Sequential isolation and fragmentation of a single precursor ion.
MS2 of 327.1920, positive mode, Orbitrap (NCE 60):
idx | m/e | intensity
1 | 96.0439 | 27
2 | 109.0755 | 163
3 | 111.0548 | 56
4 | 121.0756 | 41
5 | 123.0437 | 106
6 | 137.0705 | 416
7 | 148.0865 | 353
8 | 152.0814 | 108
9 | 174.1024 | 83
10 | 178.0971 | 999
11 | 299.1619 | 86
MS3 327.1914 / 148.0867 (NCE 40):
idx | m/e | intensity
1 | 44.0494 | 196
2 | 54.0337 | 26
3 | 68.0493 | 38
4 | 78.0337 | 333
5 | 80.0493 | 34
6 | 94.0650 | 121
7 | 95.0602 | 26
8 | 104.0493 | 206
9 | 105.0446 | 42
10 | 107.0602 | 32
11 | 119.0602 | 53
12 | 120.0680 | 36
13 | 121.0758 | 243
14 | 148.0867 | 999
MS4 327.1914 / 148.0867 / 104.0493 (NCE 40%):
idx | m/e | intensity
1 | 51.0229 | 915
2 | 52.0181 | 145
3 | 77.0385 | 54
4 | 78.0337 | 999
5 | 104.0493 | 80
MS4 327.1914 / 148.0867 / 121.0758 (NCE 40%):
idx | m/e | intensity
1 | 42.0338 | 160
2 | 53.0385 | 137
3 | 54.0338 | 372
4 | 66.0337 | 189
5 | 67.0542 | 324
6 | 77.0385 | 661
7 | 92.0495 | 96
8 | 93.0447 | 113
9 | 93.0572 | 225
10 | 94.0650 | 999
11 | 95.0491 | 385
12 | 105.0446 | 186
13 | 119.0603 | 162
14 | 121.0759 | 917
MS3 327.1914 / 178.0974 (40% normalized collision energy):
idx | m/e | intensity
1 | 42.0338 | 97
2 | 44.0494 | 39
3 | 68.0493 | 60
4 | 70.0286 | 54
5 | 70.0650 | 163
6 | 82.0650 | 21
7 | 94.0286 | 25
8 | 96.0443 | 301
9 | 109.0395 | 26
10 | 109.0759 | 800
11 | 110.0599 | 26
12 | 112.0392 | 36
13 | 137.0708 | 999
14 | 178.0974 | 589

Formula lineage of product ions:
C17H23N6O+, minus C9H13N3O gives C8H10N3+, minus CH4N2 gives C7H6N+
C17H23N6O+, minus C9H13N3O gives C8H10N3+, minus CHN gives C7H9N2+
C17H23N6O+, minus C8H11N3 gives C9H12N3O+
- Name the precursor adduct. [M+H]+
- Candidate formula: C17H22N6O
- Assigned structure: COc1cc(N2CCN(c3cc(C4CCC4)ncn3)CC2)ncn1
